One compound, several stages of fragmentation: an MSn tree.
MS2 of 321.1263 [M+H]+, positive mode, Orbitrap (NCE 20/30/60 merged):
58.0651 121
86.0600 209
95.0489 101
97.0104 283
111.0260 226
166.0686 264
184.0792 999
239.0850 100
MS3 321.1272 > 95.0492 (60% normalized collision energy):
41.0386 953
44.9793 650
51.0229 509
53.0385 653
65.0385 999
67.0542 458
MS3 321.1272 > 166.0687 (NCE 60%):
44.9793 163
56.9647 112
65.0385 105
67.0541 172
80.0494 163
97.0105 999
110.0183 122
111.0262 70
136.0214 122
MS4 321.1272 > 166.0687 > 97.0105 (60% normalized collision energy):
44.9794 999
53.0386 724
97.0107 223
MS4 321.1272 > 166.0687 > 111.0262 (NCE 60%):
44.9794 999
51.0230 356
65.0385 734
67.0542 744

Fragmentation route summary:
C16H21N2O3S+ -(C10H14N2O2S)-> C6H7O+
C16H21N2O3S+ -(C7H9NO3)-> C9H12NS+ -(C4H7N)-> C5H5S+
C16H21N2O3S+ -(C7H9NO3)-> C9H12NS+ -(C3H5N)-> C6H7S+
formula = C16H20N2O3S
smiles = CC1CN(C(=O)NCCc2ccco2)CC(c2ccsc2)O1
